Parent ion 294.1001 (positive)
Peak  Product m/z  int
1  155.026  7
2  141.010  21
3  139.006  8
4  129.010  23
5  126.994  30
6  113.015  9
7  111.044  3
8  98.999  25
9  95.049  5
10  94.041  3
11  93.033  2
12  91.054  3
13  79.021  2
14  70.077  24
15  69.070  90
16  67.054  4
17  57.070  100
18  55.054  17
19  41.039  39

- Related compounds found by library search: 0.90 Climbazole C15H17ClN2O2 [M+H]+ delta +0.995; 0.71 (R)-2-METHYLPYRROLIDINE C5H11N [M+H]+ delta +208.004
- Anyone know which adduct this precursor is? [M+H]+
- Candidate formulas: C14H16ClN3O2 (-1.0 ppm), C11H20Cl2F3N (+1.1 ppm), C11H19NO6S (-1.7 ppm), C12H20FNO2S2 (+3.0 ppm), C11H17ClFN3O3 (-4.9 ppm); 19 CHNOPSFCl formulas within 5 ppm
- Which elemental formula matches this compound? C14H16ClN3O2
- Double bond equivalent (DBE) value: 8
- Structural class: Phenol ethers
- 2D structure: CC(C)(C)C(=O)C(Oc1ccc(Cl)cc1)n1cncn1
- Structure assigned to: triadimefon
- Which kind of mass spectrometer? Orbitrap ID-X
- Collision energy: NCE 60
